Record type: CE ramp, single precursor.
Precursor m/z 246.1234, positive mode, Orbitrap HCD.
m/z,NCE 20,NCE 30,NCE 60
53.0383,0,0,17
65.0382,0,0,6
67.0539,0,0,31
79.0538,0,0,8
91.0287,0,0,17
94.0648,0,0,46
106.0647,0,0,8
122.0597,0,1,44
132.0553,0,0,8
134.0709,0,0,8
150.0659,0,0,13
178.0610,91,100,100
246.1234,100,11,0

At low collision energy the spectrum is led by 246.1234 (C13H16N3O2+); at high energy, 178.0610 (C8H8N3O2+) takes over.
1. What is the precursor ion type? [M+H]+
2. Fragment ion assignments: 178.0610 C8H8N3O2+; 150.0659 C7H8N3O+; 67.0539 C5H7+; 53.0383 C4H5+
3. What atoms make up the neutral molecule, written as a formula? C13H15N3O2
4. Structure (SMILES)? C1CCCC1n1ncc2c(C(=O)O)cc(C)nc21
5. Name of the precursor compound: 1-cyclopentyl-6-methyl-1H-pyrazolo[3,4-b]pyridine-4-carboxylic acid
